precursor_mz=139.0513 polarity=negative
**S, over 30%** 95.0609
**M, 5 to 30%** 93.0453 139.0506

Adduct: [M-H]-. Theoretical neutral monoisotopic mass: 140.0586. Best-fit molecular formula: C6H8N2O2. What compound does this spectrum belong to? 2-(1-methyl-1H-pyrazol-5-yl)acetic acid. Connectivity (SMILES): n1ccc(CC(=O)O)n1C. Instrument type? Orbitrap ID-X. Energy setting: NCE 15%.
